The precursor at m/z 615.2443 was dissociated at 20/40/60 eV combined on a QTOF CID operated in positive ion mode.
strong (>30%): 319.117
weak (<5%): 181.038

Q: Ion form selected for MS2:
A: [2M+Na]+
Q: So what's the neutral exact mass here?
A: 296.1273
Q: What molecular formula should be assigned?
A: C16H16N4O2
Q: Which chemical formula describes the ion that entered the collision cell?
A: C32H32N8NaO4+
Q: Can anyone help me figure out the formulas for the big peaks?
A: 319.117 C16H16N4NaO2+
Q: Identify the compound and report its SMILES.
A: COc1ccc(C)nc1NC(=O)NCc1cccc(C#N)c1
